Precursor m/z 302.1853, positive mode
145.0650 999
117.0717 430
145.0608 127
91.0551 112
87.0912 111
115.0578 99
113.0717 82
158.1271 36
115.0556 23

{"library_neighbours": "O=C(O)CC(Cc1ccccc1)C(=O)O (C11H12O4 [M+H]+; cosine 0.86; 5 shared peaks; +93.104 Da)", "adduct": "[M+H]+", "candidate_formulas": "C12H24ClN7 (-0.5 ppm), C14H27ClF3N (-1.3 ppm), C17H23N3O2 (-3.3 ppm), C8H25FN7O2P (-3.7 ppm), C13H19N9 (+5.6 ppm); 15 CHNOPSFCl formulas within 10 ppm", "formula": "C17H23N3O2", "fragments": "145.0650 C10H9O+; 117.0717 C9H9+; 113.0717 C5H9N2O+; 91.0551 C7H7+; 87.0912 C4H11N2+", "groups": "secondary amine, urea, benzene ring, pyrrolidine, furan", "smiles": "CCNC(=O)N1CCC(NC(C)c2cc3ccccc3o2)C1", "instrument": "Bruker timsTOF Pro 2", "collision_energy": "40 eV", "ccs": "256.2"}
